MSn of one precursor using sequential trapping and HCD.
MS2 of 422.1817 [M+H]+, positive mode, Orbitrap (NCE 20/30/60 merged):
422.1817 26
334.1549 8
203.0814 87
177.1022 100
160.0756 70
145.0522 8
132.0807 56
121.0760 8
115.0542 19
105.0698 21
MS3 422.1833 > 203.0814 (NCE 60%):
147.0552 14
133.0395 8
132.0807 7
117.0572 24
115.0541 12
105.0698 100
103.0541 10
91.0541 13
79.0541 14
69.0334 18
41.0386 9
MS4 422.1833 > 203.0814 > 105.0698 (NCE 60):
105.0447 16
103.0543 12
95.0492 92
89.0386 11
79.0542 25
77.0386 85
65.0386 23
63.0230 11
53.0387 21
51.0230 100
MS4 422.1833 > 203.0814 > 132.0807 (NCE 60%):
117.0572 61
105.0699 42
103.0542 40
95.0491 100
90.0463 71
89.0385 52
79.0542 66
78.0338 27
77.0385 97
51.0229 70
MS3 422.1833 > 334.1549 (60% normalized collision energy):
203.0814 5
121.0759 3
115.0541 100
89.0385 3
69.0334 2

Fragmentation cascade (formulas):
C22H24N5O4+ -(C11H13N3O2)-> C11H11N2O2+ -(C3H2N2O2)-> C8H9+
C22H24N5O4+ -(C11H13N3O2)-> C11H11N2O2+ -(C2HNO2)-> C9H10N+
C22H24N5O4+ -(C2H4N2O2)-> C20H20N3O2+
{"formula": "C22H23N5O4", "smiles": "CC1(c2ccc(CNC(=O)Nc3ccc(N4CCCC4=O)cc3)cc2)NC(=O)NC1=O"}
